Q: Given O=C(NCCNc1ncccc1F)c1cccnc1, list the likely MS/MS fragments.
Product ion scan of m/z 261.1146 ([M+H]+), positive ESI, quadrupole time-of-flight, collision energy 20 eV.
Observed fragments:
> 106.0294 9
> 113.0519 4
> 139.0675 13
> 149.0716 100
> 243.1049 23
> 261.1155 38
Ion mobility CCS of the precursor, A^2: 157.0
